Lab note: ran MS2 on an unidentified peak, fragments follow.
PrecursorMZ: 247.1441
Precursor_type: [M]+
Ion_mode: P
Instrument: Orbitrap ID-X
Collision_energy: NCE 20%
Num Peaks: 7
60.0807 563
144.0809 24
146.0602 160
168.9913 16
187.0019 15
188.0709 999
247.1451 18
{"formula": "C14H19N2O2+", "smiles": "C[N+](C)(C)C(Cc1c[nH]c2ccccc12)C(=O)O", "name": "Hypaphorine"}
